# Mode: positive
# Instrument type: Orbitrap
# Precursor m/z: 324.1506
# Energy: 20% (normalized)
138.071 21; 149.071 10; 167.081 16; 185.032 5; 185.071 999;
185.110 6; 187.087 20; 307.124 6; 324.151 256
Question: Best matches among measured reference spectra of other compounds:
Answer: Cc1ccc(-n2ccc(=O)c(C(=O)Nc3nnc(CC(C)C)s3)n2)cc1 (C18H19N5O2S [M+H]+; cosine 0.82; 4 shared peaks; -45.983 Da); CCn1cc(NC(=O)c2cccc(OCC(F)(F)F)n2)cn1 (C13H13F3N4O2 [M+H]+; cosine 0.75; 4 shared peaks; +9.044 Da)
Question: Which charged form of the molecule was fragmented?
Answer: [M+H]+
Question: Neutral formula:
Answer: C19H18FN3O
Question: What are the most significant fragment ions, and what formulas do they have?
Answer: 185.071 C11H9N2O+
Question: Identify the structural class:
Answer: Ethers
Question: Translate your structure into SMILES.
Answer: Fc1ccccc1CCNCc1cccc(Oc2ncccn2)c1
